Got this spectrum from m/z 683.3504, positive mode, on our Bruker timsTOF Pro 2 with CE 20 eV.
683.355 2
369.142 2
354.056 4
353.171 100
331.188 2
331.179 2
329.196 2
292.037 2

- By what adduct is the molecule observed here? [2M+Na]+
- What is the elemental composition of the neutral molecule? C16H22N6O2
- Compute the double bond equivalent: 9
